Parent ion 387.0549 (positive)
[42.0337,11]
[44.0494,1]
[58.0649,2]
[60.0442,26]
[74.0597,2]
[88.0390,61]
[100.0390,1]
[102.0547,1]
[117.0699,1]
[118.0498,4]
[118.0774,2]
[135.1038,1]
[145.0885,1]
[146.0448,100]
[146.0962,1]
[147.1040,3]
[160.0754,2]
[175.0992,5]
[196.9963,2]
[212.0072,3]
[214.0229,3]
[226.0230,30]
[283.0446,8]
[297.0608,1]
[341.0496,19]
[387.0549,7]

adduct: [M+H]+
formula: C15H19BrN2O5
neutral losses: CH2O2 (formic acid (or H2O + CO)) to 341.0496
class: Organic acids and derivatives > Carboxylic acids and derivatives > Amino acids, peptides, and analogues
groups: carboxylic acid, amide, tertiary amine, benzene ring, aryl bromide
smiles: Cc1cc(C)c(NC(=O)CN(CC(=O)O)CC(=O)O)c(C)c1Br
name: Mebrofenin
instrument: Orbitrap ID-X
collision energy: stepped or merged NCE 15/20/60
